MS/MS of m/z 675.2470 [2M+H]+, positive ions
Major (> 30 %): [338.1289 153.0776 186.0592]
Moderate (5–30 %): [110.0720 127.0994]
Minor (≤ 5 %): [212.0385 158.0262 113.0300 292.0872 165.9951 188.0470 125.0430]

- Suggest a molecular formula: C14H19N5O3S
- Moieties: ester; urea; thiophene
- What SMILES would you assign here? CCOC(=O)c1sc(NC(=O)NCCCc2nc[nH]n2)cc1C
- Which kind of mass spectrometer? Bruker timsTOF Pro 2
- Energy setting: 20/40/60 eV combined
- CCS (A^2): 244.6
